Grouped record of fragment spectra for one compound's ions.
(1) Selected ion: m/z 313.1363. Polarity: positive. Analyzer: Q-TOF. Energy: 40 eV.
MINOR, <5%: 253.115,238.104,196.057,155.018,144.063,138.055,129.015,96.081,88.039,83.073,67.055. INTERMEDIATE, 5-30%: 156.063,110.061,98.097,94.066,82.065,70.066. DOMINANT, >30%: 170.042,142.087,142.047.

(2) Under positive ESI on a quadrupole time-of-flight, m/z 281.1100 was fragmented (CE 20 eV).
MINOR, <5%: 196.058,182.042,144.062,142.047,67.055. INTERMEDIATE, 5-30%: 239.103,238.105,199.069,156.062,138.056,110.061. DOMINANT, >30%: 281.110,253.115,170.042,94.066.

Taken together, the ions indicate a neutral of 312.1290 from 313.1363 as [M+H]+; 312.1289 from 281.1100 as [M+H-CH3OH]+.
{"formula": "C15H18F2N2O3", "fragments": "from the [M+H-CH3OH]+ precursor, 253.115 C13H15F2N2O+, 238.105 C13H14F2NO+, 170.042 C8H6F2NO+, 156.062 C8H8F2N+, 138.056 C7H8NO2+", "smiles": "COC(=O)N1CCCC(C(=O)N(C)c2cc(F)ccc2F)C1"}
